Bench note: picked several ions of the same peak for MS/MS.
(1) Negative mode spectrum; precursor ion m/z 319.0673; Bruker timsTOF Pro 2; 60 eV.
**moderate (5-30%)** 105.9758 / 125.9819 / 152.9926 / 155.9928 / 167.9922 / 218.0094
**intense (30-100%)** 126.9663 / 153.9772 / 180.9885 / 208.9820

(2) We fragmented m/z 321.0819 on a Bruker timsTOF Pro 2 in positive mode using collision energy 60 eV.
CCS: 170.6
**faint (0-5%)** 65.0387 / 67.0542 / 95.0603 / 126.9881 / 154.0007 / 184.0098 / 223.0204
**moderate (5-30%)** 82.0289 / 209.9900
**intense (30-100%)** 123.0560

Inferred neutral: 320.0746 from 319.0673 as [M-H]-, 320.0746 from 321.0819 as [M+H]+
Question: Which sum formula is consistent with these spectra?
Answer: C14H13FN4O2S
Question: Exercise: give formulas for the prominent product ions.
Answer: from the [M-H]- precursor, 208.9820 C8H2FN2O2S-; 180.9885 C7H2FN2OS-; 167.9922 C7H3FNOS-; 152.9926 C6H2FN2S-
Question: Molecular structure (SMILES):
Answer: n1(C)ncc(C(=O)Nc2nc3c(OC)cc(F)cc3s2)c1C
